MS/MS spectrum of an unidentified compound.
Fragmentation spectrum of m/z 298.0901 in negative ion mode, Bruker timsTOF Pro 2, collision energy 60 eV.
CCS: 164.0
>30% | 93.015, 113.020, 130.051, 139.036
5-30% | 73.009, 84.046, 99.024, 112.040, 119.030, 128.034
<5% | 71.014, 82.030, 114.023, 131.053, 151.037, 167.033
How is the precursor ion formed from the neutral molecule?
[M-H]-
What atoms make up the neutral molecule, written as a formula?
C14H15F2NO4
Output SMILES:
c1cc(F)c(F)cc1CCC(=O)N1CC(O)CC1C(=O)O
Can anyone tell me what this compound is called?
1-[3-(3,4-difluorophenyl)propanoyl]-4-hydroxypyrrolidine-2-carboxylic acid
